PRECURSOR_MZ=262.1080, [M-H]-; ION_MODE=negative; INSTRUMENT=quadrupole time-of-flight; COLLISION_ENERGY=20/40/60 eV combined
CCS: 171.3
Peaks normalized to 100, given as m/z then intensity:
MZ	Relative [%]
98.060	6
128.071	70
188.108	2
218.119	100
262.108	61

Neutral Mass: 263.1158
Fragments: 218.119 C13H16NO2-; 128.071 C6H10NO2-; 98.060 C5H8NO-
Neutral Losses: CO2 (carbon dioxide) to 218.119
Formula: C14H17NO4
Smiles: O=C(O)c1cccc(CNC(=O)C2CCCOC2)c1
